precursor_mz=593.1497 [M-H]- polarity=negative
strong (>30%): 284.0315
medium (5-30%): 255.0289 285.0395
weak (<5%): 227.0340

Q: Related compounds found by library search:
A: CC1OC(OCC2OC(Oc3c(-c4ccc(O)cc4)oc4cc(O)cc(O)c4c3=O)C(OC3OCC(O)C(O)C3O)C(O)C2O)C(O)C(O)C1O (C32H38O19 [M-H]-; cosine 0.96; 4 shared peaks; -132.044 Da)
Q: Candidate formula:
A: C27H30O15
Q: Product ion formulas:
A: 285.0395 C15H9O6-; 284.0315 C15H8O6-; 255.0289 C14H7O5-
Q: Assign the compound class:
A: Phenylpropanoids and polyketides > Flavonoids > Flavonoid glycosides
Q: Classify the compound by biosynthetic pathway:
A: Shikimates and Phenylpropanoids; Flavonoids
Q: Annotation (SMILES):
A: CC1OC(OC2C(Oc3c(-c4ccc(O)cc4)oc4cc(O)cc(O)c4c3=O)OC(CO)C(O)C2O)C(O)C(O)C1O
Q: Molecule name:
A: Kaempferol-3-glucorhamnoside
Q: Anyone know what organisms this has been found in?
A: Ginkgo biloba, Clitoria ternatea, Allium ursinum, Mallotus metcalfianus and 8 more
Q: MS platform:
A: Orbitrap ID-X
Q: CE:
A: 45% (normalized)
